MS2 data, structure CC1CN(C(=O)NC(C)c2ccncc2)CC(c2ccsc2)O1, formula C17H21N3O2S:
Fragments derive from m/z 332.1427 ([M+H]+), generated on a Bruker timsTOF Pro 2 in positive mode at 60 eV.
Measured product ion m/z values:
77.0386, int 5; 79.0421, int 99; 85.0117, int 3; 94.0665, int 9; 97.0111, int 13; 99.0264, int 4; 106.0530, int 72; 106.0655, int 44; 107.0732, int 37; 111.0270, int 8; 121.0765, int 25; 134.0481, int 100; 136.0218, int 3; 149.0714, int 90
Collision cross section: 189.1
